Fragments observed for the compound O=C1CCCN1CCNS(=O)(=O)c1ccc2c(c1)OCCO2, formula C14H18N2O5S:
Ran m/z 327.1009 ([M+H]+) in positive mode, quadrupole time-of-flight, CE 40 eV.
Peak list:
84.0808 <4> [C5H10N+]  107.0133 <40> [C6H3O2+]  111.0923 <89> [C6H11N2+]  112.0763 <50> [C6H10NO+]  135.0448 <100> [C8H7O2+]  151.0402 <17>  153.0551 <3>  163.0508 <8>  167.9875 <3> [C7H4O3S+]  183.0121 <36> [C8H7O3S+]  199.0074 <8> [C8H7O4S+]
